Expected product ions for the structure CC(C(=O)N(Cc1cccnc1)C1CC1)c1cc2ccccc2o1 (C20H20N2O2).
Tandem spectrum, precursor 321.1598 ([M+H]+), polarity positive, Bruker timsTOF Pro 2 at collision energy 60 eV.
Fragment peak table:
Abundant [30-100%] | 92.0500 93.0579 115.0550 117.0706 145.0655
Less abundant [5-30%] | 65.0389 79.0418 91.0548 106.0658 117.0577 118.0679 119.0614 120.0814 127.0548 130.0662 133.0771
Low abundance [0-5%] | 67.0417 78.0339 80.0496 131.0496
CCS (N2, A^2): 169.0
